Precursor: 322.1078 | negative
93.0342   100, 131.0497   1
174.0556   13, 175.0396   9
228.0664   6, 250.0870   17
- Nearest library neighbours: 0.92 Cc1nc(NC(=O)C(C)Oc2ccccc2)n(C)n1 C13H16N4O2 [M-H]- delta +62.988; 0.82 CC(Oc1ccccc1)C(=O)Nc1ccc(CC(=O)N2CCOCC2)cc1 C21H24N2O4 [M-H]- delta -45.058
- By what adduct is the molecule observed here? [M-H]-
- Which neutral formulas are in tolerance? C19H17NO4 (-2.1 ppm), C12H14FN7O3 (+2.7 ppm), C12H17N7O2S (-4.2 ppm), C12H23ClN3O3P (-4.6 ppm); 27 CHNOPSFCl formulas within 5 ppm
- What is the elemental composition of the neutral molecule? C19H17NO4
- Assign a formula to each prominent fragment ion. 250.0870 C16H12NO2-; 228.0664 C13H10NO3-; 174.0556 C10H8NO2-; 93.0342 C6H5O-
- Tentative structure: Cc1cc(=O)oc2cc(NC(=O)C(C)Oc3ccccc3)ccc12
- MS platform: Orbitrap ID-X
- CE: 60% (normalized)
